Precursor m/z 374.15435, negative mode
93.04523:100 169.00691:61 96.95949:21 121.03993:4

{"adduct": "[M-H]-", "neutral_mass": "375.1617", "formula": "C19H25N3O3S", "groups": "sulfonamide; benzene ring; pyridine", "smiles": "C1(CNc2ccc(S(=O)(=O)N(C)C)cn2)(c2ccccc2)CCOCC1", "name": "N,N-dimethyl-6-{[(4-phenyloxan-4-yl)methyl]amino}pyridine-3-sulfonamide", "instrument": "Orbitrap ID-X", "collision_energy": "NCE 60"}
